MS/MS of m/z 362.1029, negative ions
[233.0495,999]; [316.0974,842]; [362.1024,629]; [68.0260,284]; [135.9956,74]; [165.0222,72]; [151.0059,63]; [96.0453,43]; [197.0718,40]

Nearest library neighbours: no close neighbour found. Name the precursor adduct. [M+HCOO]-. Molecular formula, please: C15H16ClN5O. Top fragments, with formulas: 316.0974 C15H15ClN5O-, 233.0495 C12H10ClN2O-, 68.0260 C2H2N3-. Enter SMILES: c1cc(N2CCCC(O)(Cn3ccnn3)C2)cc(Cl)c1C#N. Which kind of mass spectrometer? Bruker timsTOF Pro 2. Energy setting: stepped 20/40/60 eV. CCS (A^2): 181.0.
